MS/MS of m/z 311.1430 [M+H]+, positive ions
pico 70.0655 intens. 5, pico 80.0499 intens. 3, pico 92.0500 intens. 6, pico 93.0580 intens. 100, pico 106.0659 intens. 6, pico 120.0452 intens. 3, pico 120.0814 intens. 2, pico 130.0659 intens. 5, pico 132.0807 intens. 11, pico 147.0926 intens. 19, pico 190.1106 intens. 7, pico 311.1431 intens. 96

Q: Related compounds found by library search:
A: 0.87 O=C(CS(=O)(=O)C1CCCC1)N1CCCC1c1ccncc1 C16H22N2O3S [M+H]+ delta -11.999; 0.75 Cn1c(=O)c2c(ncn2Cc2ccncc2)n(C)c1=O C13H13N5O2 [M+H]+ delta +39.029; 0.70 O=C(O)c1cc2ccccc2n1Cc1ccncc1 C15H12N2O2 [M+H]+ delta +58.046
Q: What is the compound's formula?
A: C15H22N2O3S
Q: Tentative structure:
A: c1cc(C2CCCN2C(=O)CS(=O)(=O)CC(C)C)ccn1
Q: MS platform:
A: Bruker timsTOF Pro 2
Q: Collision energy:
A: stepped 20/40/60 eV
Q: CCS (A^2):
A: 173.6
